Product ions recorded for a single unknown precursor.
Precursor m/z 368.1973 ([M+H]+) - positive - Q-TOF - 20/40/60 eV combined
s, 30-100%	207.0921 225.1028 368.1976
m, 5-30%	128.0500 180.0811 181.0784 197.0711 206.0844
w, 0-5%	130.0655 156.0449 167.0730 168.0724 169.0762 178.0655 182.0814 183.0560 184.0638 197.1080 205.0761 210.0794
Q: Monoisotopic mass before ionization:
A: 367.1896
Q: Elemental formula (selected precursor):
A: C21H26N3O3+
Q: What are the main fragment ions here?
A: 225.1028 C14H13N2O+, 207.0921 C14H11N2+, 206.0844 C14H10N2+, 197.0711 C12H9N2O+, 183.0560 C11H7N2O+, 181.0784 C12H9N2+, 180.0811 C13H10N+, 128.0500 C9H6N+
Q: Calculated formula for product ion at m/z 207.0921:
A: C14H11N2+
Q: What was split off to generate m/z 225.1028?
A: C7H13NO2
Q: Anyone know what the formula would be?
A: C21H25N3O3
Q: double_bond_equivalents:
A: 11
Q: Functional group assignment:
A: carboxylic acid, amide, aniline nitrogen, benzene ring, pyridine, pyrrolidine
Q: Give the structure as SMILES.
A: O=C(NC1CCC(C(=O)O)CC1)c1cc2ccccc2nc1N1CCCC1
